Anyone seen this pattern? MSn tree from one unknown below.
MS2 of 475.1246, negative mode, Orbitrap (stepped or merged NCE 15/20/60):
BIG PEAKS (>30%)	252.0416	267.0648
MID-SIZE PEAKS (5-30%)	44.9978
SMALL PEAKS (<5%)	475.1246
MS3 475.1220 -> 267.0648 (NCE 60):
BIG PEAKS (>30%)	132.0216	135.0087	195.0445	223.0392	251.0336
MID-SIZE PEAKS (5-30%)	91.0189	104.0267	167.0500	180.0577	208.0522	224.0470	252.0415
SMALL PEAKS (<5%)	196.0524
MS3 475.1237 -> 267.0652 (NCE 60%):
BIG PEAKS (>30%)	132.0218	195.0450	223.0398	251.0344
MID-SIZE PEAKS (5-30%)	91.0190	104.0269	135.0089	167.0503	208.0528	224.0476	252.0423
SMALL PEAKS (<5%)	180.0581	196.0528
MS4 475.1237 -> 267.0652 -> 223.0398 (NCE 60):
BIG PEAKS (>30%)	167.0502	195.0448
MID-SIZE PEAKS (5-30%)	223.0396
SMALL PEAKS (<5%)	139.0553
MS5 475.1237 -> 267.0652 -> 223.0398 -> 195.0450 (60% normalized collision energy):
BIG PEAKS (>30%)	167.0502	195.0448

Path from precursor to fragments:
C23H23O11- -(C7H12O7)-> C16H11O4- -(C2H4O)-> C14H7O3- -(CO)-> C13H7O2-
Adduct: [M+HCOO]-
What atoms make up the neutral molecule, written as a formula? C22H22O9
Into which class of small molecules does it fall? Phenylpropanoids and polyketides > Isoflavonoids > Isoflavonoid O-glycosides
Biosynthetic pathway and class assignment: Shikimates and Phenylpropanoids / Isoflavonoids / Isoflavones
Name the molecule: Ononin
Identify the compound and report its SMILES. COc1ccc(-c2coc3cc(OC4OC(CO)C(O)C(O)C4O)ccc3c2=O)cc1
Exam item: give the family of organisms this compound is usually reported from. Fabaceae
